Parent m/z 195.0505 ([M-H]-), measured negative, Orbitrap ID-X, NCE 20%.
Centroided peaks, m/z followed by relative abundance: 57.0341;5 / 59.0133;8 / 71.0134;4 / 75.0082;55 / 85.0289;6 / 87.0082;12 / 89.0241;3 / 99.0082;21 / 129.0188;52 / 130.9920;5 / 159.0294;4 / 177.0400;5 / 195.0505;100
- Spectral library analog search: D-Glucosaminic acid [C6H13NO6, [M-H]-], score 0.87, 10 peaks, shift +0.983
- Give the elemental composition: C6H12O7
- Interpreted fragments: 177.0400 C6H9O6-, 129.0188 C5H5O4-, 99.0082 C4H3O3-, 87.0082 C3H3O3-, 85.0289 C4H5O2-, 75.0082 C2H3O3-, 59.0133 C2H3O2-, 57.0341 C3H5O-
- Are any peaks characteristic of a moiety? 59.0133 = acetate or sugar cross-ring ion
- Which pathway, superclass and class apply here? Carbohydrates > Saccharides
- Present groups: carboxylic acid, alcohol
- In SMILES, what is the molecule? O=C(O)C(O)C(O)C(O)C(O)CO
- Which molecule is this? gluconic acid
- Producer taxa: Escherichia coli, Arabidopsis thaliana, Vicia faba and 5 more
